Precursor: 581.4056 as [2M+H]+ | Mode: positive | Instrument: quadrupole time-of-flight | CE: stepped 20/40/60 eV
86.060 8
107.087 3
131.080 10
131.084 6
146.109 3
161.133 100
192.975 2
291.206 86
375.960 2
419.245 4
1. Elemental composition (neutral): C17H26N2O2
2. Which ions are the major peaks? 291.206 C17H27N2O2+, 161.133 C12H17+, 146.109 C11H14+, 131.080 C5H11N2O2+, 107.087 C8H11+, 86.060 C4H8NO+
3. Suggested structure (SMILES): CC(NC(=O)C1COCCN1)c1ccc(C(C)(C)C)cc1
